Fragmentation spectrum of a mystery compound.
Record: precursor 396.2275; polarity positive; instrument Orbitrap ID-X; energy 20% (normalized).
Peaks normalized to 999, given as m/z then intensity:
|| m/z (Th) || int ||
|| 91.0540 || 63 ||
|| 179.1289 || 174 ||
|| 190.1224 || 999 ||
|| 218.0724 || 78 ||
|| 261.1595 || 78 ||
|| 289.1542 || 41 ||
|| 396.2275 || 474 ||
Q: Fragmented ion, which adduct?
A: [M+H]+
Q: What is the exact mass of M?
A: 395.2209
Q: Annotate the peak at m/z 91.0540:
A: C7H7+
Q: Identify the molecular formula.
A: C23H29N3O3
Q: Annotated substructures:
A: amide; alcohol; tertiary amine; benzene ring; piperidine
Q: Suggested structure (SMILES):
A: CC(NC(=O)C(c1ccccc1)N1CCC(O)CC1)C(=O)NCc1ccccc1
